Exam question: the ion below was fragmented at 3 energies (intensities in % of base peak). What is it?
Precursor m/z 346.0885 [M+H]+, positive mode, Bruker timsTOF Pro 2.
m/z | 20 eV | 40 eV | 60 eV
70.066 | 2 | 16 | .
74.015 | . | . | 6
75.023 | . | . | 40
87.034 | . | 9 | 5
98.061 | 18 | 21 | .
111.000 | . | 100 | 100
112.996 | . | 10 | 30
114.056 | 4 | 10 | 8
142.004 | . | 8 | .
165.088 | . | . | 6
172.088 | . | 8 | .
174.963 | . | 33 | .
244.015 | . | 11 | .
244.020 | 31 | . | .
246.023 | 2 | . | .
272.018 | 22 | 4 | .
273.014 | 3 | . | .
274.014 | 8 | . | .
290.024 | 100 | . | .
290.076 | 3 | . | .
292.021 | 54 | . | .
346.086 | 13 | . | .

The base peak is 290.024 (C11H13ClNO4S+) when the collision energy is low and 111.000 (C6H4Cl+) when it is high.
Formula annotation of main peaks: 290.024 C11H13ClNO4S+; 244.020 C10H11ClNO2S+; 174.963 C6H4ClO2S+; 114.056 C5H8NO2+; 111.000 C6H4Cl+; 98.061 C5H8NO+; 75.023 C6H3+; 70.066 C4H8N+
Which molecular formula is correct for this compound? C15H20ClNO4S
Predicted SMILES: CC(C)(C)OC(=O)C1CCN(S(=O)(=O)c2ccccc2Cl)C1
Which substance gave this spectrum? tert-butyl 1-(2-chlorobenzenesulfonyl)pyrrolidine-3-carboxylate
